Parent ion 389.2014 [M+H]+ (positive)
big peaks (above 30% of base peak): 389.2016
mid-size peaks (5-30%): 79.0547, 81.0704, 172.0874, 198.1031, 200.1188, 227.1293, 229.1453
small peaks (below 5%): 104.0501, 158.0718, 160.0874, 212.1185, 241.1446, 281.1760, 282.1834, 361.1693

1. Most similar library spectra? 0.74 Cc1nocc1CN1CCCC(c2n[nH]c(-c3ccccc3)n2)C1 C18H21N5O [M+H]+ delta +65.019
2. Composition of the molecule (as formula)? C20H28N4O2S
3. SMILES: CS(=O)(=O)CC1(CN2CCCC(c3n[nH]c(-c4ccccc4)n3)C2)CCC1
4. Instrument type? Bruker timsTOF Pro 2
5. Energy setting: 20/40/60 eV combined
6. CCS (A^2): 185.8
